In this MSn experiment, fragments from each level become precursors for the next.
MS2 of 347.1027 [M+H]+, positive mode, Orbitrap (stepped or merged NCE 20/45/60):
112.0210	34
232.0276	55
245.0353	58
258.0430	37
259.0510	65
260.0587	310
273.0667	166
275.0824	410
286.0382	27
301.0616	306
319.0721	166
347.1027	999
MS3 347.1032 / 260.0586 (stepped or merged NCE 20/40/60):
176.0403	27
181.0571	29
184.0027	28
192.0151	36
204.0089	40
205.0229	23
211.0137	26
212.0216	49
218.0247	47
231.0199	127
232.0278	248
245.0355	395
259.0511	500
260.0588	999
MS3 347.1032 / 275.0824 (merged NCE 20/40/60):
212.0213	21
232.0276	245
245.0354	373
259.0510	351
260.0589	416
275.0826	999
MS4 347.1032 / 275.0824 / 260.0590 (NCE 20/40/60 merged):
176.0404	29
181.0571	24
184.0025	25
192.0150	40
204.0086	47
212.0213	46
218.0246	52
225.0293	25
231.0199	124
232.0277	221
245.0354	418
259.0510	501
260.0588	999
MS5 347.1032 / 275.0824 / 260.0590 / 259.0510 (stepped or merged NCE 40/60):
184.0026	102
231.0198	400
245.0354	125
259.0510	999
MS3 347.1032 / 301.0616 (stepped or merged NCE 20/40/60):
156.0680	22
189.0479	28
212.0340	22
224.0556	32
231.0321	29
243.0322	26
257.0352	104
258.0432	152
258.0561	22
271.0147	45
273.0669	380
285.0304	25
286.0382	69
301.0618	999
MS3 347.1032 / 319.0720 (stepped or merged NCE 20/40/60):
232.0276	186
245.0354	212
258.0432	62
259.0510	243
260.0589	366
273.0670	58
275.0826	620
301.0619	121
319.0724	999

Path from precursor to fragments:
C15H18F3N2O2S+, minus C4H7O2 gives C11H11F3N2S+
C15H18F3N2O2S+, minus C3H4O2 gives C12H14F3N2S+, minus CH3 gives C11H11F3N2S+, minus H gives C11H10F3N2S+
C15H18F3N2O2S+, minus C2H6O gives C13H12F3N2OS+
C15H18F3N2O2S+, minus C2H4 gives C13H14F3N2O2S+
Neutral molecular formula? C15H17F3N2O2S. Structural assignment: CCOC(=O)c1sc2nc(C(C)(C)C)cc(C(F)(F)F)c2c1N.
